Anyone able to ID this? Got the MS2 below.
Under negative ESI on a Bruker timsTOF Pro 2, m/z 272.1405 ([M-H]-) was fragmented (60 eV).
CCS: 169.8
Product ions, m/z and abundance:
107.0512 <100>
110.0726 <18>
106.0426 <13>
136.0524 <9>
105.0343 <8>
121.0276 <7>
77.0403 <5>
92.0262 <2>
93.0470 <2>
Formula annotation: C15H19N3O2
Functional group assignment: amide, benzene ring, pyrazole
Molecular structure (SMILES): CCc1c[nH]nc1NC(=O)C(C)Oc1ccc(C)cc1
